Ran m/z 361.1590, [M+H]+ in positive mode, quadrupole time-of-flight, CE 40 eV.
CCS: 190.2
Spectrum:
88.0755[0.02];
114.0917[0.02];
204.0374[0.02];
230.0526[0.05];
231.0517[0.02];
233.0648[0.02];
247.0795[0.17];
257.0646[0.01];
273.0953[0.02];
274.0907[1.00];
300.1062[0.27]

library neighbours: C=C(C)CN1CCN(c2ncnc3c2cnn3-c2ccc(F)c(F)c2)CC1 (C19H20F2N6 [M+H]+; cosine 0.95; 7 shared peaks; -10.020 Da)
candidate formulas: C27H20O (+0.9 ppm), C17H18F2N6O (+2.0 ppm), C17H21FN6S (-4.2 ppm), C15H24N2O8 (-4.3 ppm), C19H27ClF2S (+7.5 ppm); 86 CHNOPSFCl formulas within 10 ppm
formula: C17H18F2N6O
groups: alcohol, tertiary amine, benzene ring, piperazine, pyrazole, pyrimidine, aryl fluoride
smiles: C(CO)N1CCN(c2ncnc3c2cnn3-c2ccc(F)c(F)c2)CC1
